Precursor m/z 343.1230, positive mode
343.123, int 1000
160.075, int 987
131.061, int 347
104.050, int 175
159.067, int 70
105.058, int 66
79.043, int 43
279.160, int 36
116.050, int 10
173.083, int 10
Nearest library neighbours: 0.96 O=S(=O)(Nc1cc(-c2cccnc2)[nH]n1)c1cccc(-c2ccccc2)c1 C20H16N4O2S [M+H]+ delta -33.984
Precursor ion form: [M+H]+
Give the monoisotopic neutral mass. 342.1150
Formula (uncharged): C17H18N4O2S
Write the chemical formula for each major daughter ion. 159.067 C8H7N4+; 79.043 C5H5N+
Deduced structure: N(c1cc(-c2cccnc2)n[nH]1)S(=O)(=O)CC(C)c1ccccc1
Library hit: 2-phenyl-N-[3-(pyridin-3-yl)-1H-pyrazol-5-yl]propane-1-sulfonamide
Instrument: Bruker timsTOF Pro 2
Which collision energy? 20/40/60 eV combined
CCS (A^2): 184.8
